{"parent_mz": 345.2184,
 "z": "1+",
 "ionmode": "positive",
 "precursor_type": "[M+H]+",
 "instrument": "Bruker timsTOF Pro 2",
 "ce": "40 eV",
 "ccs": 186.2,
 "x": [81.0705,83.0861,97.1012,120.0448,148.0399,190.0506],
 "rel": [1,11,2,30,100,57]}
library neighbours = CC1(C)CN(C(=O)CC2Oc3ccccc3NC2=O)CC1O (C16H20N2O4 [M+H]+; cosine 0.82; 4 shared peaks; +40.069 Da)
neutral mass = 344.2100
candidate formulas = C19H33ClO3 (-2.0 ppm), C20H28N2O3 (+3.3 ppm), C10H26F2N8O3 (+4.4 ppm), C17H32ClF3O (+5.1 ppm); 26 CHNOPSFCl formulas within 10 ppm
formula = C20H28N2O3
fragments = 190.0506 C10H8NO3+; 148.0399 C8H6NO2+; 120.0448 C7H6NO+
rdbe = 8
smiles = c1ccc2c(c1)NC(=O)C(CC(=O)NC1CCCCC1C(C)(C)C)O2
